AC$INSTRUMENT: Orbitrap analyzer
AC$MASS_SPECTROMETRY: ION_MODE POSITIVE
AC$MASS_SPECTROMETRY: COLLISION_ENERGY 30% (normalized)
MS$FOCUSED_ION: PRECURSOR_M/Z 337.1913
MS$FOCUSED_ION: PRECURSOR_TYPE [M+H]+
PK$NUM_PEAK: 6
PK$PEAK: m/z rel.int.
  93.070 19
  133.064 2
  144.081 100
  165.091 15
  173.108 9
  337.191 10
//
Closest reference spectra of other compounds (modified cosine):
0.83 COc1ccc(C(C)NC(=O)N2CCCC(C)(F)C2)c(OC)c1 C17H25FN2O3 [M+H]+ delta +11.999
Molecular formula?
C21H24N2O2
Major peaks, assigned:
165.091 C10H13O2+; 144.081 C10H10N+; 93.070 C7H9+
SMILES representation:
C(=O)(OC)C12CC3C=C(CC)C1N(CCc1c2[nH]c2ccccc12)C3
Proposed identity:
Catharanthine
Top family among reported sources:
Apocynaceae
